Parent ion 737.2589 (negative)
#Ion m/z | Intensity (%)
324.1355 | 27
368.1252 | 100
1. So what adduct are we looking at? [2M-H]-
2. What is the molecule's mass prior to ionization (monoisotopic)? 369.1325
3. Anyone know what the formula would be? C19H19N3O5
4. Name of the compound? 5-[5-methyl-1-(oxan-4-yl)-1H-pyrazole-4-amido]-1-benzofuran-2-carboxylic acid
5. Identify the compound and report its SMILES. Cc1c(C(=O)Nc2ccc3oc(C(=O)O)cc3c2)cnn1C1CCOCC1
6. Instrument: Bruker timsTOF Pro 2
7. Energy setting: 20 eV
8. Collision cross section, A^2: 270.8
